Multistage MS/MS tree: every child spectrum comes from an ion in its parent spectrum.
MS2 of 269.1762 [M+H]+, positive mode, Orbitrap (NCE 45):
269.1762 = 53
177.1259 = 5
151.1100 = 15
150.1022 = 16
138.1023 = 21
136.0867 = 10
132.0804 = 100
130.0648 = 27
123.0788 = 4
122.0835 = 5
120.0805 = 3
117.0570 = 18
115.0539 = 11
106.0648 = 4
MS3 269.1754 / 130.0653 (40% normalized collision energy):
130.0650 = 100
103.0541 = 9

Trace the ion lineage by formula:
C16H21N4+, minus C7H13N3 gives C9H8N+
Formula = C16H20N4
Smiles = CC(C)c1cc(N2CCCC2c2cccnc2)ncn1
